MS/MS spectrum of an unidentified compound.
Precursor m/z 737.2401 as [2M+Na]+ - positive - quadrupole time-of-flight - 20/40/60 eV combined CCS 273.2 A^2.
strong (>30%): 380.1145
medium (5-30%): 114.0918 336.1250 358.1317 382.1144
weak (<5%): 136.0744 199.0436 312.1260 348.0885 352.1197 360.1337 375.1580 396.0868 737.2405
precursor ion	C32H46N2NaO12S2+
fragments	380.1145 C16H23NNaO6S+, 336.1250 C15H23NNaO4S+, 114.0918 C6H12NO+
formula	C16H23NO6S
rdbe	6
groups	carboxylic acid; methoxy; sulfonamide; benzene ring; pyrrolidine
smiles	COCC1(C(=O)O)CCCN1S(=O)(=O)c1ccc(OC)c(C)c1C
